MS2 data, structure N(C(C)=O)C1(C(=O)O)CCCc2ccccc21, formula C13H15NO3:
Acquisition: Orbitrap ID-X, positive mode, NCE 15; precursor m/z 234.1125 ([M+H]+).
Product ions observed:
60.044 338 = C2H6NO+
129.070 999 = C10H9+
146.096 26 = C10H12N+
147.080 90 = C10H11O+
157.065 54 = C11H9O+
175.075 425 = C11H11O2+
188.107 45 = C12H14NO+
